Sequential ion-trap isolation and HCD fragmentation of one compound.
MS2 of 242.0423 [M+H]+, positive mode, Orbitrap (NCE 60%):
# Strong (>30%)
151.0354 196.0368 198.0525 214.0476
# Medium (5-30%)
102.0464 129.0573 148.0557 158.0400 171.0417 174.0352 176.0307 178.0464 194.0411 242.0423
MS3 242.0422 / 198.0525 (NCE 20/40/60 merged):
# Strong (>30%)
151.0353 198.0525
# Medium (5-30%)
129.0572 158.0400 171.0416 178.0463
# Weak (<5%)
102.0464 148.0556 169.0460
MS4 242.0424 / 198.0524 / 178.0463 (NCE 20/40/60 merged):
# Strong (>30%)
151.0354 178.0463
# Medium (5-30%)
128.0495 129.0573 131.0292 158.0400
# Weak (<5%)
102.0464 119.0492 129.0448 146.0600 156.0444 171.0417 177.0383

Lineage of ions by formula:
C11H7F3NO2+, minus CO2 gives C10H7F3N+, minus FH gives C10H6F2N+
FORMULA	C11H6F3NO2
SMILES	O=C(O)c1cncc2c(C(F)(F)F)cccc12
